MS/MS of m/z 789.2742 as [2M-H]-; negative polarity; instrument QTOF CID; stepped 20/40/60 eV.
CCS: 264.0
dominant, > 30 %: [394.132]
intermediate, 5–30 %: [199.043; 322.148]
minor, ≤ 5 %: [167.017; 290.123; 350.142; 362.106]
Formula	C19H25NO6S
Fragments	394.132 C19H24NO6S-; 362.106 C18H20NO5S-; 350.142 C18H24NO4S-; 322.148 C17H24NO3S-; 199.043 C9H11O3S-
Smiles	COCCS(=O)(=O)c1ccc(C(=O)N2C(C(=O)O)CC3CCCCC32)cc1
Name	1-[4-(2-methoxyethanesulfonyl)benzoyl]-octahydro-1H-indole-2-carboxylic acid
